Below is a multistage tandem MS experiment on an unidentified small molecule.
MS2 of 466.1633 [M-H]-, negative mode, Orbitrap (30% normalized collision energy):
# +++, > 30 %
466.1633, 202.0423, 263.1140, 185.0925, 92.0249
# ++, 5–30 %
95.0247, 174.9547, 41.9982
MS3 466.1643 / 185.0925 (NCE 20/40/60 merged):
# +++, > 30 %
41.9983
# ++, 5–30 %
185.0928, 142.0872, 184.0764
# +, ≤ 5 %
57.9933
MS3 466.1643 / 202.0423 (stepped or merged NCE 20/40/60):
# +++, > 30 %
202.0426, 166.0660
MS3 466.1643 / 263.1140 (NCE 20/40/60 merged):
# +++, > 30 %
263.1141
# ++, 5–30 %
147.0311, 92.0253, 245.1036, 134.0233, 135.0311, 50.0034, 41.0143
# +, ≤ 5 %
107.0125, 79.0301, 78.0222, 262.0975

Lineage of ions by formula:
C24H25ClN5O3-, minus C16H12ClN3 gives C8H13N2O3-
C24H25ClN5O3-, minus C12H16N4O3 gives C12H9ClN-
C24H25ClN5O3-, minus C12H10ClN gives C12H15N4O3-
Formula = C24H26ClN5O3
Name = Citarinostat
Smiles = O=C(CCCCCCNC(=O)c1cnc(N(c2ccccc2)c2ccccc2Cl)nc1)NO
